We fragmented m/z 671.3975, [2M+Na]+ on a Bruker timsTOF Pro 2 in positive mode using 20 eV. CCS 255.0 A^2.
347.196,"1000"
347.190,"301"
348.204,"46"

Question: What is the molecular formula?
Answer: C17H28N2O4
